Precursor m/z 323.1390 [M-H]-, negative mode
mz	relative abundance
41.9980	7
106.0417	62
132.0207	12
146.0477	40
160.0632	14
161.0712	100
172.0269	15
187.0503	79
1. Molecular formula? C19H20N2O3
2. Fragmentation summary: 187.0503 C10H7N2O2-, 172.0269 C9H4N2O2-, 161.0712 C9H9N2O-, 146.0477 C8H6N2O-, 106.0417 C7H6O-
3. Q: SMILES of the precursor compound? CCOc1ccc(CC(=O)Nc2ccc3c(c2)CC(=O)N3C)cc1
4. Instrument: Orbitrap ID-X
5. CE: 60% (normalized)
